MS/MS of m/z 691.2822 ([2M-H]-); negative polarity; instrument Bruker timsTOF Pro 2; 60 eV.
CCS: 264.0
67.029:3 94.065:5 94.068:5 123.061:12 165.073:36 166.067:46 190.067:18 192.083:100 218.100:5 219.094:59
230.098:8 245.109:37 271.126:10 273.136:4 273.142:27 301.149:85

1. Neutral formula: C17H19FN4O3
2. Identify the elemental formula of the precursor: C34H37F2N8O6-
3. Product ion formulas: 192.083 C11H11FNO-; 190.067 C11H9FNO-; 166.067 C9H9FNO-; 165.073 C10H10FO-; 123.061 C8H8F-
4. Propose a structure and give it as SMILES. Cc1cc(C(=O)N2CCC(n3cc(C(=O)O)nn3)CC2)cc(C)c1F
